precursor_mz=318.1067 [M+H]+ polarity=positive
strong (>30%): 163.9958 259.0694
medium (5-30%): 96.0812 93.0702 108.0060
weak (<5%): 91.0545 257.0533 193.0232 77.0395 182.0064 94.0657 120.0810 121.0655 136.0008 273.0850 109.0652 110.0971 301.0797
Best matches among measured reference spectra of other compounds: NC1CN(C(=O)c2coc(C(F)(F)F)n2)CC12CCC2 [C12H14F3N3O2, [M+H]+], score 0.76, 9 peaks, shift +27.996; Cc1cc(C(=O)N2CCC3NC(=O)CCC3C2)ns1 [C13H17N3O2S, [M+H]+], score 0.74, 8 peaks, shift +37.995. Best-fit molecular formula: C13H14F3N3O3. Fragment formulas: 259.0694 C11H10F3N2O2+, 163.9958 C5HF3NO2+, 96.0812 C6H10N+. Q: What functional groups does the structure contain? amide, lactam, piperidine, trifluoromethyl. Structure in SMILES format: c1(C(F)(F)F)nc(C(=O)N2CCC3NC(=O)CCC3C2)co1. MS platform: Bruker timsTOF Pro 2. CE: 40 eV. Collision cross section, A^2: 164.6.
